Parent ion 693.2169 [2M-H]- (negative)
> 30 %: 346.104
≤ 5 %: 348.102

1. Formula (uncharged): C14H19F2N3O3S
2. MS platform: Bruker timsTOF Pro 2
3. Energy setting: 40 eV
4. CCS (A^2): 241.1
